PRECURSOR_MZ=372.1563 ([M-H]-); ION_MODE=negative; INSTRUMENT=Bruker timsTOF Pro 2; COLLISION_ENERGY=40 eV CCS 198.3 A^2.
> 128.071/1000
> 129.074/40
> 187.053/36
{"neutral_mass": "373.1638", "formula": "C19H23N3O5", "fragments": "187.053 C10H7N2O2-, 128.071 C6H10NO2-", "smiles": "COc1ccc(-c2noc(CCCC(=O)N3CCC(C)(C(=O)O)C3)n2)cc1"}
